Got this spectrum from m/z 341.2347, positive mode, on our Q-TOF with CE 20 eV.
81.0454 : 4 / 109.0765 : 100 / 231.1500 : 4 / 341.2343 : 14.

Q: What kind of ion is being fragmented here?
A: [M+H]+
Q: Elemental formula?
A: C20H28N4O
Q: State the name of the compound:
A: 1-{4-[(1-ethyl-1H-pyrazol-4-yl)methyl]-1,4-diazepan-1-yl}-3-phenylpropan-1-one
Q: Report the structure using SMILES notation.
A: CCn1cc(CN2CCCN(C(=O)CCc3ccccc3)CC2)cn1
